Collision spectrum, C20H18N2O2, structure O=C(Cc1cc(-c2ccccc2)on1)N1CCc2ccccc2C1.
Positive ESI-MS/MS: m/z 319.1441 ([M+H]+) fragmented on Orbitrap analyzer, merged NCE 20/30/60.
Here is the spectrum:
Major (30-100%):
319.143 [C20H19N2O2+], 134.096 [C9H12N+]
Moderate (5-30%):
103.054 [C8H7+], 105.033, 117.070 [C9H9+], 105.070 [C8H9+], 130.065 [C9H8N+], 160.075 [C10H10NO+], 186.055 [C11H8NO2+]
